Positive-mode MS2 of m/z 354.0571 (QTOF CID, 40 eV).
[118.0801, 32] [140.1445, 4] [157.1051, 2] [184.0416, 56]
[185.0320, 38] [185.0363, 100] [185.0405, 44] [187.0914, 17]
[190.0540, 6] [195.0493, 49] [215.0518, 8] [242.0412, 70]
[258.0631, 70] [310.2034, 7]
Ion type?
[M+H]+
neutral_monoisotopic_mass:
353.0489
Q: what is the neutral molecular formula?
C16H16ClNO4S
Write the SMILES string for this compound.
COC(=O)C(NC(=O)Cc1ccsc1)c1ccc(OC)c(Cl)c1
Give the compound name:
methyl 2-(3-chloro-4-methoxyphenyl)-2-[2-(thiophen-3-yl)acetamido]acetate
